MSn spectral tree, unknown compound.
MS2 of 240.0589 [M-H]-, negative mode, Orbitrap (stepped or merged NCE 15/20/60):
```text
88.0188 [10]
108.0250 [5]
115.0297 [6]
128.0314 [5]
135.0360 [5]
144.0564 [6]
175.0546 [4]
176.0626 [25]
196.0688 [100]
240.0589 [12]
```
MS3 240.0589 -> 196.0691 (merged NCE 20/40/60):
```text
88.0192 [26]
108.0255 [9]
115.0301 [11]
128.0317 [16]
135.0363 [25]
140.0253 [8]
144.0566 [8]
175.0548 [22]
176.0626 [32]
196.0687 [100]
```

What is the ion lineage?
C10H8F2N3O2- -(CO2)-> C9H8F2N3-
{"formula": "C10H9F2N3O2", "smiles": "OC(=O)Cn1nc(C)c2ccc(C(F)F)nc21"}
